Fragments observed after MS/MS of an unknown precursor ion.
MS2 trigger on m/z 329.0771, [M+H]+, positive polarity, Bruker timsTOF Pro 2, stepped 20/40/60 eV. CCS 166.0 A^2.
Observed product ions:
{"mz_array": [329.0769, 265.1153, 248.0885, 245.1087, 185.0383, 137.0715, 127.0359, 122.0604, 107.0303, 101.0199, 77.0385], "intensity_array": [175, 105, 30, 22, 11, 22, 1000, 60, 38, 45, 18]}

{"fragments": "127.0359 C7H5F2+; 122.0604 C7H8NO+", "formula": "C14H14F2N2O3S", "smiles": "COc1cccc(CNS(=O)(=O)Cc2c(F)cccc2F)n1"}
